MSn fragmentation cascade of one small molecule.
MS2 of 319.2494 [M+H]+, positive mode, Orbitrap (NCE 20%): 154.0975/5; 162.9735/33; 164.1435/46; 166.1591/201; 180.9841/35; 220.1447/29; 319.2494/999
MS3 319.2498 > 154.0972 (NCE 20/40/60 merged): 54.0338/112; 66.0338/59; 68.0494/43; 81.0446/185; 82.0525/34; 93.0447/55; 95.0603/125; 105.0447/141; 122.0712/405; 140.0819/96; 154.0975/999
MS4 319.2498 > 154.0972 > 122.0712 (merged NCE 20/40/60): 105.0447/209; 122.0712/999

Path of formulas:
C18H31N4O+ -(C11H19N)-> C7H12N3O+ -(CH4O)-> C6H8N3+
Proposed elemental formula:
C18H30N4O
SMILES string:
COCc1nc(C)cc(NC2CCN(CC3CCCC3)CC2)n1
